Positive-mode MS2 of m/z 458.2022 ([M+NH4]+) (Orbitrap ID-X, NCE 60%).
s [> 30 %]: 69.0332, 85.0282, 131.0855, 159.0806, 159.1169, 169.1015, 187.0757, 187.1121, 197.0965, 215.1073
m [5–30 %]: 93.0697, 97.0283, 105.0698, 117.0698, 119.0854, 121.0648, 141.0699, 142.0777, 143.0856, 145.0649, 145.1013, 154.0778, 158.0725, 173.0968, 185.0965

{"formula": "C21H28O10", "class": "Organooxygen compounds / Carbohydrates and carbohydrate conjugates", "smiles": "C1(C)C(=O)OC2C3C(COC4OC(CO)C(O)C(O)C4O)=CC(=O)C3=C(C)CC(O)C12", "name": "Cichorioside B"}
